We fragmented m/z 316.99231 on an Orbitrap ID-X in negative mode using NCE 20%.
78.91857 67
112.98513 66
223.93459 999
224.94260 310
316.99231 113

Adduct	[M-H]-
Neutral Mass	318.0004
Formula	C14H11BrN2O2
Fragments	224.94260 C8H4BrNO2-; 223.93459 C8H3BrNO2-; 78.91857 Br-
Diagnostic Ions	78.91857 = bromide
Smiles	O=C1Nc2ccc(Br)cc2C1(O)Cc1ccccn1
